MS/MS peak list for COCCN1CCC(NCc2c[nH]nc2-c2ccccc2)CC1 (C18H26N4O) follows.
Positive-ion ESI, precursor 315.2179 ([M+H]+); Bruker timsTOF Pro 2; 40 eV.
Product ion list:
S (above 30% of base peak): m/z 130.065,142.123 [C8H16NO+],157.076 [C10H9N2+]
M (5-30%): m/z 88.075 [C4H10NO+],110.096 [C7H12N+],140.050 [C10H6N+],159.150 [C8H19N2O+]
W (below 5%): m/z 84.081 [C5H10N+],103.055,114.092 [C6H12NO+],116.049,117.056,127.123 [C7H15N2+]
CCS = 171.1
